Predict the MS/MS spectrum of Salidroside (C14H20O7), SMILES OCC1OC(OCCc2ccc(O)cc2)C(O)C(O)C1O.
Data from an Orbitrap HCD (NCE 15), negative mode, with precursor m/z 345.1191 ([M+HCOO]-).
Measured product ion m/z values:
m/z (Th) | Rel. Int. (%) | label
44.9978 | 77 | CHO2-
59.0135 | 5 | C2H3O2-
71.0136 | 4 | C3H3O2-
89.0241 | 13 | C3H5O3-
101.0242 | 6 | C4H5O3-
113.0242 | 4 | C5H5O3-
119.0347 | 9 | C4H7O4-
143.0348 | 3 | C6H7O4-
161.0453 | 3 | C6H9O5-
179.0556 | 8 | C6H11O6-
299.1119 | 100 | C14H19O7-
345.1170 | 8 | 
